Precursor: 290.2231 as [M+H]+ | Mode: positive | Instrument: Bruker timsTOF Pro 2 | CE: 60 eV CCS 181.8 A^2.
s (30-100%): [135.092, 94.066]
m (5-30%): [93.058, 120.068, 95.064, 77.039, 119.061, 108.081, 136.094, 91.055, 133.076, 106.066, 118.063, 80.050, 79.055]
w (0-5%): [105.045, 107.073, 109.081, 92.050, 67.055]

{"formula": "C17H27N3O", "smiles": "Cn1ncc2c1CCCC2NC(=O)C1CCCC(C)(C)C1", "name": "3,3-dimethyl-N-(1-methyl-4,5,6,7-tetrahydro-1H-indazol-4-yl)cyclohexane-1-carboxamide"}
